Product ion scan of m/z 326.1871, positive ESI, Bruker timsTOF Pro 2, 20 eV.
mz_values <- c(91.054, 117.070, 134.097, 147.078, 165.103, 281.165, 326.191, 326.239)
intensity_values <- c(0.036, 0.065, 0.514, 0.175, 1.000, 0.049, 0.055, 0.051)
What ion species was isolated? [M+H]+. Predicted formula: C19H23N3O2. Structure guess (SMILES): CNC(=O)c1ccc(NC(=O)C(N)CCc2ccccc2)c(C)c1. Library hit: 4-[(2R)-2-amino-4-phenylbutanamido]-N,3-dimethylbenzamide.
